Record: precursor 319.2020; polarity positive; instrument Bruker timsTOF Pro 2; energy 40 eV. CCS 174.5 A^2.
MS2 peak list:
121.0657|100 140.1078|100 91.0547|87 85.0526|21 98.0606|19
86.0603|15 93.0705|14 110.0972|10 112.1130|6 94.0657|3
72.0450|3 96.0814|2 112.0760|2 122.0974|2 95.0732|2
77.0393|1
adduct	[M+H]+
formula	C18H26N2O3
smiles	c1(OC)ccccc1CN(C)C(=O)CN1CCOCC1C1CC1
